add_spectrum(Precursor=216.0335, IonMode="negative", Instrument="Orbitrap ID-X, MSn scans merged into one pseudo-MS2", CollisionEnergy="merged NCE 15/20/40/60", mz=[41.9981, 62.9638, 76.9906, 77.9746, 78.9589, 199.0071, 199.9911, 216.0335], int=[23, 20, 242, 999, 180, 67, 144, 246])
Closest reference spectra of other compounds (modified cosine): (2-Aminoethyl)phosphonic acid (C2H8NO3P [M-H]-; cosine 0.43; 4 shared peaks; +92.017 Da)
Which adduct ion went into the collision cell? [M-H]-
Write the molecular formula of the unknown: C7H9FN3O2P
Which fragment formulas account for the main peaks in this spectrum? 199.0071 C7H5FN2O2P-; 76.9906 H2N2OP-
Which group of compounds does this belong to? Benzoic acids and derivatives
What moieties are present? amide, benzene ring, aryl fluoride
SMILES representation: NP(N)(=O)NC(=O)c1ccc(F)cc1
Molecule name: Flurofamide
